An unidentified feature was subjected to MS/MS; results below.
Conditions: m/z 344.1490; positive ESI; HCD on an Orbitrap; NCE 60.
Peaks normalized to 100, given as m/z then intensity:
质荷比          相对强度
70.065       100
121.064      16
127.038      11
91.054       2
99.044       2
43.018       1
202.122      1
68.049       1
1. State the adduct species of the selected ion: [M+H]+
2. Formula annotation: C19H21NO5
3. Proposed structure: COc1cccc(CC(=O)N2CCC(Oc3cc(C)oc(=O)c3)C2)c1
